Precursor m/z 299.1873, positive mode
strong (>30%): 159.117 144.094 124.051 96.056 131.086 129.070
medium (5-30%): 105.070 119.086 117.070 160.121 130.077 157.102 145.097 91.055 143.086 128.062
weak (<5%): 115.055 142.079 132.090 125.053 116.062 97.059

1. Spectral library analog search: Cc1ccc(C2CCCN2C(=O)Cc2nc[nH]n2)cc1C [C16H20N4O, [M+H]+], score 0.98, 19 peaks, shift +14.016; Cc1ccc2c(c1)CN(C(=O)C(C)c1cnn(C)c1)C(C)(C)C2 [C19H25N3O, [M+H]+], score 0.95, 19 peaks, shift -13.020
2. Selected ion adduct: [M+H]+
3. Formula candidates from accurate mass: C17H22N4O (+2.2 ppm), C16H27ClN2O (-3.9 ppm), C11H24F2N4O3 (-5.4 ppm), C14H26N4OS (-9.1 ppm); 17 CHNOPSFCl formulas within 10 ppm
4. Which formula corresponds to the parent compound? C17H22N4O
5. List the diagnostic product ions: 91.055 = benzyl/tropylium
6. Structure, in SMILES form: Cc1n[nH]c(CC(=O)N2CCCC2c2cccc(C)c2C)n1
7. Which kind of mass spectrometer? Bruker timsTOF Pro 2
8. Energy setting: 40 eV
9. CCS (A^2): 174.5
